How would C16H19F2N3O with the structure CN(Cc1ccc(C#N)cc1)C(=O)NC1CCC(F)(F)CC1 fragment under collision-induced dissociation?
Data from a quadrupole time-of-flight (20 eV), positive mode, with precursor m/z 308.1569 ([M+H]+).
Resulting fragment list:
Abundant [30-100%] | 288.151 [C16H19FN3O+]; 116.050 [C5H7FNO+]
Less abundant [5-30%] | 147.092; 308.158 [C16H20F2N3O+]; 173.072 [C10H9N2O+]
Low abundance [0-5%] | 231.129 [C14H16FN2+]; 99.061 [C6H8F+]
Ion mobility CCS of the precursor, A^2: 178.0
